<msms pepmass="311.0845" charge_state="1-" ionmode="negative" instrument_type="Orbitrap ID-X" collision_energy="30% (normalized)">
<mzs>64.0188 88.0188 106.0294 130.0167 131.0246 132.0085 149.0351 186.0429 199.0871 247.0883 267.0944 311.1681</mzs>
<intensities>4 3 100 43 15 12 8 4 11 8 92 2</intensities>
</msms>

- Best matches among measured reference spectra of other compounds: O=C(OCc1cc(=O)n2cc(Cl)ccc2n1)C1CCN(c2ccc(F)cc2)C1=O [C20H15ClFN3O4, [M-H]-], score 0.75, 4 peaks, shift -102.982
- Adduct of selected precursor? [M-H]-
- Mass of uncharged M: 312.0922
- Candidate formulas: C14H14F2N2O4 (-1.2 ppm), C12H17ClN6S (-2.0 ppm), C13H17F4O2P (+5.0 ppm); 30 CHNOPSFCl formulas within 5 ppm
- Composition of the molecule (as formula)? C14H14F2N2O4
- Identify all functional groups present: carboxylic acid, amide, furan
- What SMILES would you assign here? C=CCC(C)(NC(=O)c1cc2occ(C(=O)O)c2[nH]1)C(F)F
